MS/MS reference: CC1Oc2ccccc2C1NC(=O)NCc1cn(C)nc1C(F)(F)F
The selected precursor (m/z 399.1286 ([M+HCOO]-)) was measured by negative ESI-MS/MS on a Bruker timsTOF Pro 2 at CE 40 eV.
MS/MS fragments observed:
93.0336 / 27
148.0767 / 100
203.0550 / 9
CCS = 202.8
